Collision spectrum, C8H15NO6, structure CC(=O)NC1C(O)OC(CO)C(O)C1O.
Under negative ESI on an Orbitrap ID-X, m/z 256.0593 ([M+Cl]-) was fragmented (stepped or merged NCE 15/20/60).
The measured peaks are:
strong (>30%): 256.058
medium (5-30%): 59.013 [C2H3O2-] 100.040 [C4H6NO2-] 101.024 [C4H5O3-] 119.035 [C4H7O4-] 220.082 [C8H14NO6-]
